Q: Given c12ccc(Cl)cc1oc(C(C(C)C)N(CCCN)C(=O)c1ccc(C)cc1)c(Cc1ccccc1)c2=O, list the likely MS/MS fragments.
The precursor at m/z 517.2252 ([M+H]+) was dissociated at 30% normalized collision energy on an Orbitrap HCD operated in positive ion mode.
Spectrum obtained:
119.0494 (12), 176.1074 (100), 193.1341 (7), 325.0997 (6)
